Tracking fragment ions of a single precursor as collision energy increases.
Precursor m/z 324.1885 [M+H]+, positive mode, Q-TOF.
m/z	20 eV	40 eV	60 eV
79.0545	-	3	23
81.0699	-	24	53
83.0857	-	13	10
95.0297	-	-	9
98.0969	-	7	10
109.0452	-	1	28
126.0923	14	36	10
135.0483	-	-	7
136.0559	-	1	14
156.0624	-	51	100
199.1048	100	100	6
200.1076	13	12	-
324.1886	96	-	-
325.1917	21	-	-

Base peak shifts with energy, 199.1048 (C10H13F2N2+) first, then 156.0624 (C8H8F2N+) at the top of the ramp.
Q: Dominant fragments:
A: 199.1048 C10H13F2N2+, 156.0624 C8H8F2N+, 136.0559 C8H7FN+, 126.0923 C7H12NO+, 109.0452 C7H6F+, 83.0857 C6H11+, 81.0699 C6H9+, 79.0545 C6H7+
Q: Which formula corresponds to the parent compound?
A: C17H23F2N3O
Q: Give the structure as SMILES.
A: NC1CCCC(C(=O)N2CCN(c3cc(F)ccc3F)CC2)C1
